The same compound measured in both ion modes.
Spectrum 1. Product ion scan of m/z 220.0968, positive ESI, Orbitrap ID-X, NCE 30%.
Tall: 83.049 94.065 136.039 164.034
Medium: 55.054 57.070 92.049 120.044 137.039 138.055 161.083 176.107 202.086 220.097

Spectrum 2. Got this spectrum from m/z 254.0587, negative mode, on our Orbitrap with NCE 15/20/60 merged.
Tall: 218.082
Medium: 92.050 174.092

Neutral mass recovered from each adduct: 219.0895 from 220.0968 as [M+H]+; 219.0893 from 254.0587 as [M+Cl]-.
{"formula": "C12H13NO3", "fragments": "from the [M+Cl]- precursor, 218.082 C12H12NO3-, 174.092 C11H12NO-, 92.050 C6H6N-", "smiles": "CC1CC1C(=O)Nc1ccc(C(=O)O)cc1"}
